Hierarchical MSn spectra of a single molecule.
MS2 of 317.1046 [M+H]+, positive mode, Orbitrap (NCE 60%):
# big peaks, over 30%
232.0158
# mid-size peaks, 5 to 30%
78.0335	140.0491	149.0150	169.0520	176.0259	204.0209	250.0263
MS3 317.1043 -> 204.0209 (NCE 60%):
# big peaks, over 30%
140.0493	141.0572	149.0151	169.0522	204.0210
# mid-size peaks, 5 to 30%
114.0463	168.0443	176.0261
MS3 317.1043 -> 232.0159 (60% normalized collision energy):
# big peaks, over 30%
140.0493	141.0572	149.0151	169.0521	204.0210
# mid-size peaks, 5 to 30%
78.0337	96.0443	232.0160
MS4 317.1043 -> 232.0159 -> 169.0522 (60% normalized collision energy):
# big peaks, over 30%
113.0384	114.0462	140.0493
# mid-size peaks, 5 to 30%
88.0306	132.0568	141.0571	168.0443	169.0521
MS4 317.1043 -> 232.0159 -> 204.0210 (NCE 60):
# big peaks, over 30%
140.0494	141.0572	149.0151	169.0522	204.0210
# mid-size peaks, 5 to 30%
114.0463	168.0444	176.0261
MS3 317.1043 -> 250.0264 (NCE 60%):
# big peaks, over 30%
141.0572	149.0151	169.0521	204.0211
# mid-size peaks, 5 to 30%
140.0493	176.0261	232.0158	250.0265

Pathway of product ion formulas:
C17H18ClN2O2+ -(C6H11NO)-> C11H7ClNO+
C17H18ClN2O2+ -(C5H11N)-> C12H7ClNO2+ -(CClO)-> C11H7NO+
C17H18ClN2O2+ -(C5H11N)-> C12H7ClNO2+ -(CO)-> C11H7ClNO+
Formula: C17H17ClN2O2
Smiles: O=C(c1cccnc1Oc1ccccc1Cl)N1CCCCC1
